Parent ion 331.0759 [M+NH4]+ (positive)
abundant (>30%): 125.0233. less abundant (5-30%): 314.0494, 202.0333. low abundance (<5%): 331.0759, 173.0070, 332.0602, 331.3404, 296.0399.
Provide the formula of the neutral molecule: C13H12FNO5S. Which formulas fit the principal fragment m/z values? 314.0494 C13H13FNO5S+; 202.0333 C8H9FNO2S+; 125.0233 C6H5O3+. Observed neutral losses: H3N (ammonia from the adduct) to 314.0494. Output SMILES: Cc1cc(F)ccc1S(=O)(=O)NCc1ccc(C(=O)O)o1. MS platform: Orbitrap ID-X. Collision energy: NCE 15%.
